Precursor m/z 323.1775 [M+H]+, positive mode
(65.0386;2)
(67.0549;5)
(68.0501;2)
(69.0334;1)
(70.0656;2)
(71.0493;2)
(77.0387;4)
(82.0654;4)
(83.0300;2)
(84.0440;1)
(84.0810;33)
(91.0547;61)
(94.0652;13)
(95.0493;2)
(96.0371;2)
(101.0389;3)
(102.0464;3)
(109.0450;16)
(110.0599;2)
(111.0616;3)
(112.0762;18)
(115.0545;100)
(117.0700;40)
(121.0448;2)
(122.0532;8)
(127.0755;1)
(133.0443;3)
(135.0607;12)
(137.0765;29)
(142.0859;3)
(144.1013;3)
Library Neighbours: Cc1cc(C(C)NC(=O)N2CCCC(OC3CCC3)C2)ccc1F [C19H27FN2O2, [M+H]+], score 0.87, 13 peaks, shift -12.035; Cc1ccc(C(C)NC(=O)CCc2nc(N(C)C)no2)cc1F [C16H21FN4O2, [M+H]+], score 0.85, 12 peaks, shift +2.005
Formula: C17H23FN2O3
Fragments: 137.0765 C9H10F+, 117.0700 C9H9+, 115.0545 C9H7+, 112.0762 C6H10NO+, 109.0450 C7H6F+, 94.0652 C6H8N+, 91.0547 C7H7+, 84.0810 C5H10N+
Rdbe: 7
Name: methyl 1-{[1-(3-fluoro-4-methylphenyl)ethyl]carbamoyl}piperidine-4-carboxylate
Smiles: COC(=O)C1CCN(C(=O)NC(C)c2ccc(C)c(F)c2)CC1
Instrument: Bruker timsTOF Pro 2
Collision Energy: 60 eV
Ccs: 178.3
